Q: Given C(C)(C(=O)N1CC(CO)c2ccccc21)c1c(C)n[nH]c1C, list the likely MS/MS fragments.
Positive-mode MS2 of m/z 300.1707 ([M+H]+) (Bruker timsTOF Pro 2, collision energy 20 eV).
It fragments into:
123.092 : 1.00 C7H11N2+; 132.081 : 0.06 C9H10N+; 150.092 : 0.04 C9H12NO+; 151.088 : 0.05 C8H11N2O+; 300.171 : 0.61 C17H22N3O2+
Collision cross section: 174.9
